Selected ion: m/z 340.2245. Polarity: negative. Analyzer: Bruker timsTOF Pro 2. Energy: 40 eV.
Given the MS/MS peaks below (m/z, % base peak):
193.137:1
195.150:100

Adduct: [M+HCOO]-
Formula: C16H29N3O2
Smiles: CC(C)CNC(=O)N1CCCC(CC(=O)NCC2CC2)C1
